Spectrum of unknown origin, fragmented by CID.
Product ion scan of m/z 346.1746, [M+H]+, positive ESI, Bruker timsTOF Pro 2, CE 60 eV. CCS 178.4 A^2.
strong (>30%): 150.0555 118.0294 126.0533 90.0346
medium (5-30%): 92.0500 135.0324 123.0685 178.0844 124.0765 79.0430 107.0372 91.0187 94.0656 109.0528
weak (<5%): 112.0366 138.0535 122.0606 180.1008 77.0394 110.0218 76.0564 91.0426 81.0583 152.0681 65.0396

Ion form [M+H]+; neutral M computed as 346.1746 - 1.0073 = 345.1673.
47 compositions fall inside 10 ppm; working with C16H22F3N3O2 (+2.6 ppm; RDBE 6).
The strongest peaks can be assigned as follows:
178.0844 C8H11F3N+, loss of C8H12N2O2
150.0555 C8H8NO2+, loss of C8H15F3N2
135.0324 C7H5NO2+, loss of C9H18F3N2
126.0533 C4H7F3N+, loss of C12H16N2O2
112.0366 C3H5F3N+, loss of C13H18N2O2
94.0656 C6H8N+, loss of C10H15F3N2O2
92.0500 C6H6N+, loss of C10H17F3N2O2
Putative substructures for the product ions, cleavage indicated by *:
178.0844 *CC1CCCN(CC(F)(F)F)C1
150.0555 *C(=O)Cc1ccc(OC)cn1
135.0324 *Oc1ccc(CC(*)=O)nc1
92.0500 *Cc1ccc(*)cn1
Best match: COc1ccc(CC(=O)NCC2CCCN(CC(F)(F)F)C2)nc1 [C16H22F3N3O2]
